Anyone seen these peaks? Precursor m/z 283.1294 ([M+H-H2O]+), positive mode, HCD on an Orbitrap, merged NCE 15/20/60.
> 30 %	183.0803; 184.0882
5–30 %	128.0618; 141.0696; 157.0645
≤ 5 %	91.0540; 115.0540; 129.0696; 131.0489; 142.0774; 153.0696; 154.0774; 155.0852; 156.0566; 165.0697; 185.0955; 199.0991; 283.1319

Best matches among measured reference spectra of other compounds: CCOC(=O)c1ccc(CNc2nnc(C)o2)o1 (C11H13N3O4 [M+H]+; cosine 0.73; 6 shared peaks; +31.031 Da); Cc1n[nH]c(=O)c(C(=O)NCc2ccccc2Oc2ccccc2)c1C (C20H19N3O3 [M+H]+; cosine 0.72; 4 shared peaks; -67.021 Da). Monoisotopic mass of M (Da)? 300.1335. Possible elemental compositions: C14H16N6O2 (-2.6 ppm), C16H19F3O2 (-3.4 ppm), C11H25FN2O2S2 (-4.9 ppm); 21 CHNOPSFCl formulas within 5 ppm. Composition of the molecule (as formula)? C14H16N6O2. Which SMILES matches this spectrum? CC(O)c1ccc(-c2ccc(CNn3nnnc3N)o2)cc1.
